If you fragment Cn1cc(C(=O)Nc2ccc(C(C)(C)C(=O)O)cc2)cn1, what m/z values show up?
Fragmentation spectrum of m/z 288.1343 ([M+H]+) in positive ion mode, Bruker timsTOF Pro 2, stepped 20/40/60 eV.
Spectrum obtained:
m/z 109.0398 (100)(C5H5N2O+) 288.1347 (44)(C15H18N3O3+) 242.1293 (34)(C14H16N3O+) 202.0976 (9)(C11H12N3O+) 82.0285 (4) 83.0606 (3)(C4H7N2+) 135.0808 (2)(C9H11O+)
